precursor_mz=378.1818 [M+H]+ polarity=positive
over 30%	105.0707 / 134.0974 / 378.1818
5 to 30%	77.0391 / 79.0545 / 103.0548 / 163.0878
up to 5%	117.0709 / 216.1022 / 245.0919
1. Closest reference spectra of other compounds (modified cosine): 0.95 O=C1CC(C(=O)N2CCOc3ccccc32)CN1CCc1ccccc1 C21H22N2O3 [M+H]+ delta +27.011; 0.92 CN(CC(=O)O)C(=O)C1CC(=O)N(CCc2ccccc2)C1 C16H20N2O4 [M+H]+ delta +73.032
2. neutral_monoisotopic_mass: 377.1739
3. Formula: C22H23N3O3
4. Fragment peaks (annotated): 245.0919 C13H13N2O3+; 163.0878 C9H11N2O+; 134.0974 C9H12N+; 105.0707 C8H9+; 103.0548 C8H7+; 79.0545 C6H7+; 77.0391 C6H5+
5. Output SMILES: O=C1CCc2cc(NC(=O)C3CC(=O)N(CCc4ccccc4)C3)ccc2N1
6. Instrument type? Bruker timsTOF Pro 2
7. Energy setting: stepped 20/40/60 eV
8. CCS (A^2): 198.3
